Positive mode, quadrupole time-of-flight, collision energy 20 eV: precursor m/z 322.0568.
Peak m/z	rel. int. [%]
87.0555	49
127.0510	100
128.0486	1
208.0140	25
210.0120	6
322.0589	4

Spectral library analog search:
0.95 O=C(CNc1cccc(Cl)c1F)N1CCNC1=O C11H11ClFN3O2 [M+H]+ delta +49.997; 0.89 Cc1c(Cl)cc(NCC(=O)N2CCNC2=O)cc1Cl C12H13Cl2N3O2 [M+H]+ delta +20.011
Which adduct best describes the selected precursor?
[M+H]+
What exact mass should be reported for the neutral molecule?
321.0492
Neutral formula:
C12H11ClF3N3O2
Best-matching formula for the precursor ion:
C12H12ClF3N3O2+
Main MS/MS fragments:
127.0510 C5H7N2O2+, 87.0555 C3H7N2O+
What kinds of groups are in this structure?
amide, imide, aniline nitrogen, urea, benzene ring, trifluoromethyl, aryl chloride
Molecular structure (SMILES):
O=C(CNc1ccc(Cl)c(C(F)(F)F)c1)N1CCNC1=O
Molecule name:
1-(2-{[4-chloro-3-(trifluoromethyl)phenyl]amino}acetyl)imidazolidin-2-one
